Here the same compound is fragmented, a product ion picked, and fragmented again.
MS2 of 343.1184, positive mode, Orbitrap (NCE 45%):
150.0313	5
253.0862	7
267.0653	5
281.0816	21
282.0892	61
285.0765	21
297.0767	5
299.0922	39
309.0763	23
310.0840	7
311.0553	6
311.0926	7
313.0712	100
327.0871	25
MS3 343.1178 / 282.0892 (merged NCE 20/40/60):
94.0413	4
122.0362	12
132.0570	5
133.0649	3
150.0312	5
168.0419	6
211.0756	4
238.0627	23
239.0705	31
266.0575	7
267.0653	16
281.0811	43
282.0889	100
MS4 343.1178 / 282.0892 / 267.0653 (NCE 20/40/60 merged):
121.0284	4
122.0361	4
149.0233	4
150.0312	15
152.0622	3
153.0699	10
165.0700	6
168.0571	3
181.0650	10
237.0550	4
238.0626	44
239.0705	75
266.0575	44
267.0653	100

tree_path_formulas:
C19H19O6+, minus C2H5O2 gives C17H14O4+, minus CH3 gives C16H11O4+
Precursor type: [M+H]+. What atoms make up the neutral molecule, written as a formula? C19H18O6. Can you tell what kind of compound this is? Phenylpropanoids and polyketides > Flavonoids > O-methylated flavonoids. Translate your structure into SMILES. COc1ccc(-c2cc(=O)c3c(OC)c(OC)c(OC)cc3o2)cc1. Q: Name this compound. Scutellarein tetramethyl ether. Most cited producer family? Lamiaceae.
